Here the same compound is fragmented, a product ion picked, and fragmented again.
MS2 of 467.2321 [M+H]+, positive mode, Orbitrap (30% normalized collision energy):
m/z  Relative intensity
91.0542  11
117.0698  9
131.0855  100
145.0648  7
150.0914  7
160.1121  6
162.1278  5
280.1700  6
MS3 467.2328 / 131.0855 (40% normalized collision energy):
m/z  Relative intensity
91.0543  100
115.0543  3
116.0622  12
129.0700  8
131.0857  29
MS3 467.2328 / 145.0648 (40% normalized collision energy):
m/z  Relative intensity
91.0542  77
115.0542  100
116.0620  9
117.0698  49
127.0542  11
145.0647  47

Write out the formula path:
C30H31N2O3+, minus C20H20N2O3 gives C10H11+
C30H31N2O3+, minus C20H22N2O2 gives C10H9O+
{"formula": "C30H30N2O3", "smiles": "CN(C(=O)C1C2C3C=CC(C4C(=O)N(Cc5ccccc5)C(=O)C34)C12)C1CC(c2ccccc2)C1"}
